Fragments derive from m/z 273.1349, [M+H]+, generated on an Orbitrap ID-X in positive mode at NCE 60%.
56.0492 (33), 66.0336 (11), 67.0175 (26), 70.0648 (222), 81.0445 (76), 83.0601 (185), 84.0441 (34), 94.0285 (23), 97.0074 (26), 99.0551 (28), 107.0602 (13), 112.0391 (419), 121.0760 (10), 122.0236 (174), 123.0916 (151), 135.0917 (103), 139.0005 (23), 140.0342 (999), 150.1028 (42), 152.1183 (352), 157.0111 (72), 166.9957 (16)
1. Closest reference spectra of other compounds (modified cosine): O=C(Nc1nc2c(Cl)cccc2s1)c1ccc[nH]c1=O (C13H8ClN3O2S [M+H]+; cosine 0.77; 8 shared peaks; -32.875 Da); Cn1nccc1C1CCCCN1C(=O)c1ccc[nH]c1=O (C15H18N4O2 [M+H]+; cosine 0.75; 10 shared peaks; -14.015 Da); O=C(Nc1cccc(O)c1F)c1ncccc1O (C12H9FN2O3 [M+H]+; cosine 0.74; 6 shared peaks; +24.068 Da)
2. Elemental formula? C14H16N4O2
3. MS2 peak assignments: 152.1183 C8H14N3+, 150.1028 C8H12N3+, 135.0917 C8H11N2+, 123.0916 C7H11N2+, 122.0236 C6H4NO2+, 83.0601 C4H7N2+, 81.0445 C4H5N2+, 70.0648 C4H8N+
4. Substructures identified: amide; pyridine; piperidine; pyrazole
5. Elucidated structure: O=C(c1ccc[nH]c1=O)N1CCCC(c2ccn[nH]2)C1
6. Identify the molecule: 3-[3-(1H-pyrazol-5-yl)piperidine-1-carbonyl]pyridin-2-ol
